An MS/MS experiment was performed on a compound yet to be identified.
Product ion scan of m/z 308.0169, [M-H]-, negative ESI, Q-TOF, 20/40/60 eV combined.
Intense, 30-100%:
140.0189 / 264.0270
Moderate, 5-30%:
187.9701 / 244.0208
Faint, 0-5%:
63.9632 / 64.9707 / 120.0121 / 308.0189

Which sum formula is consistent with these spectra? C11H13ClFNO4S. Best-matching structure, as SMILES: Cc1c(Cl)cc(S(=O)(=O)N(C)CCF)cc1C(=O)O.
